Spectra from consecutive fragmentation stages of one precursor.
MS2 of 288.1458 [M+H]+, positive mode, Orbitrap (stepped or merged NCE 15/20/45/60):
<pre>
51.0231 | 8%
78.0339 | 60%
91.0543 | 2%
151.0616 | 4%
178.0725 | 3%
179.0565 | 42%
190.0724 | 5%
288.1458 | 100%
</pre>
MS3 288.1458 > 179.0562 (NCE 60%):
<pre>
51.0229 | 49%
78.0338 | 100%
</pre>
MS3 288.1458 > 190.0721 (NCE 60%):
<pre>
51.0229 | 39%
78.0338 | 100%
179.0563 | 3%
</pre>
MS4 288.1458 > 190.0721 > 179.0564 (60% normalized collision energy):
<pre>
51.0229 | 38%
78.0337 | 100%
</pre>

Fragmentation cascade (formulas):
C14H18N5O2+ -(C6H10O)-> C8H8N5O+
Formula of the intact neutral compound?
C14H17N5O2
SMILES:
Cn1nnc2c(C(=O)N3CCC4(CCOC4)C3)ccnc21
